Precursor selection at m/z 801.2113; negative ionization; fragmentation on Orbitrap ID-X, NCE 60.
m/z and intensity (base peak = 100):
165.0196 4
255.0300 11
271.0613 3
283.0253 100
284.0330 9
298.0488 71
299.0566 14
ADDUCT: [M+HCOO]-
FORMULA: C33H40O20
SMILES: COc1cc(O)c2c(=O)c(OC3OC(CO)C(O)C(O)C3OC3OCC(O)(CO)C3O)c(-c3ccc(OC4OC(CO)C(O)C(O)C4O)cc3)oc2c1
NAME: Complanatoside b
